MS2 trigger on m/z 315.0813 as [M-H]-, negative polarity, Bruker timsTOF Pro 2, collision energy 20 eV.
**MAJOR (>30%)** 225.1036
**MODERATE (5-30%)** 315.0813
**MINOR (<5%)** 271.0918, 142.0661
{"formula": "C16H16N2O3S", "fragments": "271.0918 C15H15N2OS-, 225.1036 C14H13N2O-, 142.0661 C10H8N-", "smiles": "n1c(C)cc(C(=O)NC2(C(=O)O)CCSC2)c2ccccc12"}
